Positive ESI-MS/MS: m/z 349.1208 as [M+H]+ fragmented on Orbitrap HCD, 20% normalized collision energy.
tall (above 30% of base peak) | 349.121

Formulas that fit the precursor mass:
C18H13FN6O (+0.1 ppm), C20H17ClN4 (-1.9 ppm), C23H15F3 (+2.7 ppm), C9H19ClF2N6O4 (+3.1 ppm); 48 CHNOPSFCl formulas within 5 ppm
Based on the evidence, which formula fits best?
C18H13FN6O
Precursor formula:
C18H14FN6O+
